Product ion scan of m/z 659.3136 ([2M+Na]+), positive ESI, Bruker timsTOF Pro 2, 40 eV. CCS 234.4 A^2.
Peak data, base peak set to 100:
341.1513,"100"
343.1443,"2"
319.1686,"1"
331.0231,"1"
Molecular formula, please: C14H26N2O4S
